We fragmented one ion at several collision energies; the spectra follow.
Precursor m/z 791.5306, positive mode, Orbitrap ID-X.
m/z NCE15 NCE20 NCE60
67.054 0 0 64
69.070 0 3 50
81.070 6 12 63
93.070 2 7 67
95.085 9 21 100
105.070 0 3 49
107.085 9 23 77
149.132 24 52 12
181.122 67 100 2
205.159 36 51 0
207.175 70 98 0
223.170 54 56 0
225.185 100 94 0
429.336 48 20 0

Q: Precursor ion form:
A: [M+H]+
Q: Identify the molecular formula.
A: C45H74O11
Q: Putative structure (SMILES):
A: CCC1C=CC=CCC(C)C(O)C(C)(O)C(=O)C(C)C(O)C(C)C(=O)C(C)C(O)C(C)C=CC(=O)OC2C(C)C(CC1)OC1(CCC(C)C(CC(C)O)O1)C2C
Q: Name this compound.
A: Oligomycin A
